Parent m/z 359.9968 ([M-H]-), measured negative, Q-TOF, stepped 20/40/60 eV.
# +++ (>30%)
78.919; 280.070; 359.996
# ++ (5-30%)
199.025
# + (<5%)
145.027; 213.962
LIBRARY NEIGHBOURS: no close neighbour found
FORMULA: C13H11BrF3N3O
NEUTRAL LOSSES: BrH (hydrogen bromide) to 280.070
SMILES: n1[nH]c(NC(=O)c2cccc(C(F)(F)F)c2)c(Br)c1CC
